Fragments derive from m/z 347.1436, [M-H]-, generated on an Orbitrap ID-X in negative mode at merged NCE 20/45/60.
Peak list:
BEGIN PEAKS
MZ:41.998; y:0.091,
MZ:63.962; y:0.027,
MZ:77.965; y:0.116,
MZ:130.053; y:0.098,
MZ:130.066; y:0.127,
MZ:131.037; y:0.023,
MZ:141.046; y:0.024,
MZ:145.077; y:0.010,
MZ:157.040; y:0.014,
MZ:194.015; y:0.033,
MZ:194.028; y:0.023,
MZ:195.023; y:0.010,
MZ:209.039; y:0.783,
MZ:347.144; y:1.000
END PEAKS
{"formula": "C18H24N2O3S", "smiles": "c12ccccc1c(S(=O)(=O)NC(=O)CCCC1CCCC1)cn2C"}
